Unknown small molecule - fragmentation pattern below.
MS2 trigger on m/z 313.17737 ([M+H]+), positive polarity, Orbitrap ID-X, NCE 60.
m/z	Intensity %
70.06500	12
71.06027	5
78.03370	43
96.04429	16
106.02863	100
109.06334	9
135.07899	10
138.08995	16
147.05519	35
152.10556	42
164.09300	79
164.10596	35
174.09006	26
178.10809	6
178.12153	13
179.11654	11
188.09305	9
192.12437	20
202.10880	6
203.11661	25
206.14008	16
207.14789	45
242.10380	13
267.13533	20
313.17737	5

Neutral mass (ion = [M+H]+): 313.17737 - 1.0073 = 312.1701 Da.
Within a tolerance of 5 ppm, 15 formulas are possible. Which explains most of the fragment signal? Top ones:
C16H20N6O +0.8 ppm, 99%
C13H21FN6O2 -2.9 ppm, 91%
C14H25N4O2P -4.5 ppm, 59%
Fragment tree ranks C16H20N6O first (+0.8 ppm, RDBE 10).
Product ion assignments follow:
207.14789 C10H17N5+, loss of C6H4NO
203.11661 C10H13N5+, loss of C6H8NO
174.09006 C9H10N4+, loss of C7H11N2O
164.09300 C7H10N5+, loss of C9H11NO
152.10556 C7H12N4+, loss of C9H9N2O
106.02863 C6H4NO+, loss of C10H17N5
78.03370 C5H4N+, loss of C11H17N5O
Give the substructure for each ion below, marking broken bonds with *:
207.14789 *Nc1cnc(N2CCCC2)nc1N(C)C
106.02863 *C(=O)c1cccnc1
78.03370 *c1cccnc1
All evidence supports C16H20N6O with the connectivity CN(C)c1nc(N2CCCC2)ncc1NC(=O)c1cccnc1.
